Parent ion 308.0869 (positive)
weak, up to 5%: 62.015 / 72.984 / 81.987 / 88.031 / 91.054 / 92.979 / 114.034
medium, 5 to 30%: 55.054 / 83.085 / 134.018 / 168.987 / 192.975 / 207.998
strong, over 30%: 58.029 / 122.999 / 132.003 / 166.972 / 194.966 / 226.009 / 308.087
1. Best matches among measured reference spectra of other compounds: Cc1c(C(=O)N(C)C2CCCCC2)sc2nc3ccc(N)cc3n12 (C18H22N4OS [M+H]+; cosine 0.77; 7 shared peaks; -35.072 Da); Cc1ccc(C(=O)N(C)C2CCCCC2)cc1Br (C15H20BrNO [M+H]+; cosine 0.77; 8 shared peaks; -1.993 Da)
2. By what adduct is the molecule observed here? [M+H]+
3. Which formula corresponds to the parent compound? C16H18ClNOS
4. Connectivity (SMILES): C1CCC(N(C)C(=O)c2sc3ccccc3c2Cl)CC1
5. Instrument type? Orbitrap ID-X, MSn scans merged into one pseudo-MS2
6. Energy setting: stepped or merged NCE 20/30/40/60
